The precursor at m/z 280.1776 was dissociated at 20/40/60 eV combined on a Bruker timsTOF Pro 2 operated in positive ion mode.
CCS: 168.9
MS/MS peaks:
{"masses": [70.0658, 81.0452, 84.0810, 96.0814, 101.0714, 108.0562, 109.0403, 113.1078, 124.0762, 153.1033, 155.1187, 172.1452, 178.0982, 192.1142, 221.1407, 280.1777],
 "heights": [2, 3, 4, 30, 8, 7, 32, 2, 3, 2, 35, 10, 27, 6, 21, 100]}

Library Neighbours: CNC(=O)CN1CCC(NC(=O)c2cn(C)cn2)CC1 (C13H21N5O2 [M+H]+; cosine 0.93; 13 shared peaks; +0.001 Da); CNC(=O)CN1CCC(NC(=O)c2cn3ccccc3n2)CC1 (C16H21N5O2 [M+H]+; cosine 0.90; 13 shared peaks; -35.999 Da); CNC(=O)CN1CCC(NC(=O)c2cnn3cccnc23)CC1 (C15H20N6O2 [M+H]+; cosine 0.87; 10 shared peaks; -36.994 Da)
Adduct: [M+H]+
Formula: C13H21N5O2
Fragments: 155.1187 C8H15N2O+; 109.0403 C5H5N2O+; 96.0814 C6H10N+
Smiles: CNC(=O)CN1CCC(NC(=O)c2c[nH]c(C)n2)CC1
